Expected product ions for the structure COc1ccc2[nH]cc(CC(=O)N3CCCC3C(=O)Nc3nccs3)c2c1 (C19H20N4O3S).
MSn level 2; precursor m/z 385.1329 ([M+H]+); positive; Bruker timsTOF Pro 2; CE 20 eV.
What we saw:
70.0661:11 160.0768:5 198.0696:3 257.1291:100 285.1241:70 367.1228:3 385.1333:30
